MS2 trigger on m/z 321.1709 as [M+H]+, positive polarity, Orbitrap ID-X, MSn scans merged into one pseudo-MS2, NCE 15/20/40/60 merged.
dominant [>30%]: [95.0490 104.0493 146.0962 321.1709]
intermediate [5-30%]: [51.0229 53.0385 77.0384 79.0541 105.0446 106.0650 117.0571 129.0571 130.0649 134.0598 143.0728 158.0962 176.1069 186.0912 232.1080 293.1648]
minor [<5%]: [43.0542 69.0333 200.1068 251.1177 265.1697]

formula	C19H20N4O
fragments	134.0598 C8H8NO+, 117.0571 C8H7N+, 106.0650 C7H8N+, 104.0493 C7H6N+, 79.0541 C6H7+, 77.0384 C6H5+, 43.0542 C3H7+
diagnostic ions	77.0384 = phenyl
name	N-methyl-N,1-diphenyl-5-propyl-1H-1,2,3-triazole-4-carboxamide
smiles	O=C(c1nnn(-c2ccccc2)c1CCC)N(C)c1ccccc1
